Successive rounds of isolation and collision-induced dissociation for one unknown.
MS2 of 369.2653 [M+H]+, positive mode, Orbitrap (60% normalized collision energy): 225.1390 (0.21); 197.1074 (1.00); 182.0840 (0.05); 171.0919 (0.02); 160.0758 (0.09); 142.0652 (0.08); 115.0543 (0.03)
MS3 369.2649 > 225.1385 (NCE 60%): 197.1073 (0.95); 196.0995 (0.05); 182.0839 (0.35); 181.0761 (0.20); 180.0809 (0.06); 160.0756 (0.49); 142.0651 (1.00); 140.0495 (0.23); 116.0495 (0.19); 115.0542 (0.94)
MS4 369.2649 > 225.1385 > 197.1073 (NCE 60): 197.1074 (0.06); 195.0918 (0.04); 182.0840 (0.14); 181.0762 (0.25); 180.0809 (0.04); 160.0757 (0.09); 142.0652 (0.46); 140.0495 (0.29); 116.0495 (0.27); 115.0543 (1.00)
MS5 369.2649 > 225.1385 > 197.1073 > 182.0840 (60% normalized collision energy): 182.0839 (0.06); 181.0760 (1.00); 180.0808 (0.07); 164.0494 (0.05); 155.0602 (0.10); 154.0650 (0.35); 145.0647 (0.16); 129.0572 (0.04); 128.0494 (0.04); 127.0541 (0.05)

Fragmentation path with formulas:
C22H33N4O+ -(C7H16N2O)-> C15H17N2+ -(C2H4)-> C13H13N2+ -(CH3)-> C12H10N2+
So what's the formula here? C22H32N4O. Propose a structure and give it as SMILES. OC(CNCc1cc2ccccc2nc1N1CCCCC1)CN1CCCC1.
